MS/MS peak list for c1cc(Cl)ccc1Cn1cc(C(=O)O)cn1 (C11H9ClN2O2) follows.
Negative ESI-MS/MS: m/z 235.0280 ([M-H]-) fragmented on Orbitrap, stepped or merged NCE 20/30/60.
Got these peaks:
m/z        int
---------------------
65.0140    17
125.0159   42
191.0377   100
235.0275   8
